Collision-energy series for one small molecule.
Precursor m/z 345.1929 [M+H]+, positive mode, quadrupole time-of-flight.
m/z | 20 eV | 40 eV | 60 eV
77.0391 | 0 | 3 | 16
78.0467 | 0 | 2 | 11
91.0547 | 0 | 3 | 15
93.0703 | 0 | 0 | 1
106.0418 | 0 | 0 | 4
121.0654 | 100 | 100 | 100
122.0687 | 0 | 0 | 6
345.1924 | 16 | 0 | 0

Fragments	121.0654 C8H9O+, 91.0547 C7H7+, 78.0467 C6H6+, 77.0391 C6H5+
Formula	C18H24N4O3
Smiles	COc1ccc(Cn2ccc(NC(=O)N3CC(O)C(C)(C)C3)n2)cc1
